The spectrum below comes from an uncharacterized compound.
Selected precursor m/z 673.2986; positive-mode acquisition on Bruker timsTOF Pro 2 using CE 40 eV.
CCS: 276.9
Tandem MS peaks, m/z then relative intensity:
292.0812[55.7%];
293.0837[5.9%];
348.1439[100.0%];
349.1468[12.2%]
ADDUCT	[2M+Na]+
NEUTRAL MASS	325.1539
FRAGMENTS	348.1439 C17H19N5NaO2+; 292.0812 C13H11N5NaO2+
FORMULA	C17H19N5O2
RDBE	11
SMILES	COc1cc(C(=O)Nc2nc3ccccc3n2C(C)(C)C)ncn1
